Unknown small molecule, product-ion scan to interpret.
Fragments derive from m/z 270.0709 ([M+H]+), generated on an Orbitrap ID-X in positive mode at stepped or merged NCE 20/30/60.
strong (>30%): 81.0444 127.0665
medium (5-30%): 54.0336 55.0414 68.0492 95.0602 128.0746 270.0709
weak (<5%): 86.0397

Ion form [M+H]+; neutral M computed as 270.0709 - 1.0073 = 269.0636.
Accurate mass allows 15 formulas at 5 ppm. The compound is C11H12FN3O2S (+0.7 ppm, 7 rings plus double bonds).
Consistent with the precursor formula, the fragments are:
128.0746 C6H9FN2+, loss of C5H4NO2S
127.0665 C6H8FN2+, loss of C5H5NO2S
95.0602 C5H7N2+, loss of C6H6FNO2S
81.0444 C4H5N2+, loss of C7H8FNO2S
Verdict: c1ccnc(S(=O)(=O)Cc2cnn(CCF)c2)c1 (formula C11H12FN3O2S).
